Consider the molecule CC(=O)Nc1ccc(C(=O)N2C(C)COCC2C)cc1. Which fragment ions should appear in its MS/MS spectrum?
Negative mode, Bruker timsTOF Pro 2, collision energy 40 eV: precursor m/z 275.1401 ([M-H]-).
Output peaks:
92.051	0.426 "C6H6N-"
133.053	0.809 "C8H7NO-"
134.061	0.150 "C8H8NO-"
145.077	0.176 "C9H9N2-"
175.088	0.282 "C10H11N2O-"
217.098	0.117 "C12H13N2O2-"
233.130	1.000 "C13H17N2O2-"
275.141	0.572 "C15H19N2O3-"
CCS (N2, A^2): 171.3
